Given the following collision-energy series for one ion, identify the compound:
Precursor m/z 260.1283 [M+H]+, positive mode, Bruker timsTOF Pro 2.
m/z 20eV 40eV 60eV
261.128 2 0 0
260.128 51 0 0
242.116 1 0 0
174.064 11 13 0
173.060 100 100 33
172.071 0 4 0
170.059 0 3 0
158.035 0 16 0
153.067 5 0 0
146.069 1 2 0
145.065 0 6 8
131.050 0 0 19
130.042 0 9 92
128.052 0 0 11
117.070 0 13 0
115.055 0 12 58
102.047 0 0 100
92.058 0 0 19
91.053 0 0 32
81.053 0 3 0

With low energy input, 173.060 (C11H9O2+) is the prominent product ion; with high energy input, 102.047 (C8H6+) is.
{"fragments": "173.060 C11H9O2+, 158.035 C10H6O2+, 131.050 C9H7O+, 130.042 C9H6O+, 128.052 C9H6N+, 117.070 C9H9+, 115.055 C9H7+, 102.047 C8H6+", "formula": "C15H17NO3", "smiles": "C1CC(NC(=O)c2c(CC)oc3ccccc23)CO1"}
